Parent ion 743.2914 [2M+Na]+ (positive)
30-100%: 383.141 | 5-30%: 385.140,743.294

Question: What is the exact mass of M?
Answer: 360.1508
Question: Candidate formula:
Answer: C19H24N2O3S
Question: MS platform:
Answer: Bruker timsTOF Pro 2
Question: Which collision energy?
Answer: 20 eV
Question: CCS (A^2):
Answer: 259.6
